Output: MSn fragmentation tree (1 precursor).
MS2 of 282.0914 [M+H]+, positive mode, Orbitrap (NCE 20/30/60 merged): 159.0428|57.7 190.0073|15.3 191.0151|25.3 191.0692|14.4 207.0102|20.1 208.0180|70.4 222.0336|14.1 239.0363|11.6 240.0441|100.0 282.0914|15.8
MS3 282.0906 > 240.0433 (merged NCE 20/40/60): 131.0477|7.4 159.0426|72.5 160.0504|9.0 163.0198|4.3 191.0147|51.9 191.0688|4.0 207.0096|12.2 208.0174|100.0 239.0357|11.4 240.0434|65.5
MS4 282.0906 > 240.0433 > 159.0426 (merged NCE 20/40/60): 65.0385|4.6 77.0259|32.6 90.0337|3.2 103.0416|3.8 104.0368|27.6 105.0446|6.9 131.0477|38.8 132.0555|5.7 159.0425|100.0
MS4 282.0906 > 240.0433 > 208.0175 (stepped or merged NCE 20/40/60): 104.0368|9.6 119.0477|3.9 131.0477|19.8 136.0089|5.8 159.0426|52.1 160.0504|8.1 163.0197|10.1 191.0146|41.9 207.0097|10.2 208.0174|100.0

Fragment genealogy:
C12H16N3O3S+ -(C3H6)-> C9H10N3O3S+ -(CH5O2S)-> C8H5N3O+
C12H16N3O3S+ -(C3H6)-> C9H10N3O3S+ -(CH4O)-> C8H6N3O2S+
1. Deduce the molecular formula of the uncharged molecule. C12H15N3O3S
2. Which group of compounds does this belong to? Organoheterocyclic compounds > Benzimidazoles
3. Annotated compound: Ricobendazole
4. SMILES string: CCC[S+]([O-])c1ccc2nc(NC(=O)OC)[nH]c2c1
